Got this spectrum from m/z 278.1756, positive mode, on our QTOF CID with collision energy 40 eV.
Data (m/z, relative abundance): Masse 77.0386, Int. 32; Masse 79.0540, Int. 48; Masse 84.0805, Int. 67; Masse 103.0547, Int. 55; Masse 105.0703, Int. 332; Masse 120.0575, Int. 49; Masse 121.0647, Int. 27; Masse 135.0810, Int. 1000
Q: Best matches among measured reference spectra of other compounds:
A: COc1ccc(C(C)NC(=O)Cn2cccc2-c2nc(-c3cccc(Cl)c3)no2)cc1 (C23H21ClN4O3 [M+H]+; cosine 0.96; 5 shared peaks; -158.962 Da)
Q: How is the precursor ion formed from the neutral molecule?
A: [M+H]+
Q: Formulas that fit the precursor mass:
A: C9H23N7OS (-0.6 ppm), C16H23NO3 (+1.9 ppm), C13H24FNO4 (-2.2 ppm), C10H24N5O2P (+5.6 ppm), C14H20FN5 (-7.0 ppm); 8 CHNOPSFCl formulas within 10 ppm
Q: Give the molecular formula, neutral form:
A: C16H23NO3
Q: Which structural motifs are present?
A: amide; alcohol; methoxy; benzene ring
Q: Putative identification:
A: 3-(2-methoxyphenyl)-N-[(1r,3s)-3-hydroxy-3-methylcyclobutyl]butanamide
Q: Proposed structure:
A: COc1ccccc1C(C)CC(=O)NC1CC(C)(O)C1
